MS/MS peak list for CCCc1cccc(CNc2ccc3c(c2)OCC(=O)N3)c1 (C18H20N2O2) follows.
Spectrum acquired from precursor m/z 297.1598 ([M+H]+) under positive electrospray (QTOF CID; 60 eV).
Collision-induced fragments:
135.0558 81
133.1016 200
117.0702 126
115.0548 43
105.0703 999
104.0622 302
103.0547 374
91.0548 601
80.0501 30
79.0548 320
78.0467 166
77.0392 309
Collision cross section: 180.4
